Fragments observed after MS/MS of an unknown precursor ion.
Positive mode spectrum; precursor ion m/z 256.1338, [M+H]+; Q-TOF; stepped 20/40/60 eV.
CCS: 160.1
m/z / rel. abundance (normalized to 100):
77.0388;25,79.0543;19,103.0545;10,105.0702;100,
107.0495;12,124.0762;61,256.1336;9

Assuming [M+H]+, subtracting the adduct gives 256.1338 - 1.0073 = 255.1265 Da for the neutral.
Against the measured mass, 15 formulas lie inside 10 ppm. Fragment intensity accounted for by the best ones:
C13H18FNO3 -2.1 ppm, 100%
C16H17NO2 +2.3 ppm, 100%
C6H15F2N7O2 +3.9 ppm, 81%
C6H18FN7OS -4.8 ppm, 81%
C9H14FN7O +8.4 ppm, 100%
Tie-break: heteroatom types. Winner C16H17NO2 (+2.3 ppm, RDBE 9); runner-up C13H18FNO3 needs more element kinds.
What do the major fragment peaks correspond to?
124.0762 C7H10NO+, loss of C9H8O
107.0495 C7H7O+, loss of C9H11NO
105.0702 C8H9+, loss of C8H9NO2
79.0543 C6H7+, loss of C10H11NO2
77.0388 C6H5+, loss of C10H13NO2; phenyl
We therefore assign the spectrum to O=C(Cc1ccc(C)cc1)Nc1ccc(C)cc1O, a compound of formula C16H17NO2.
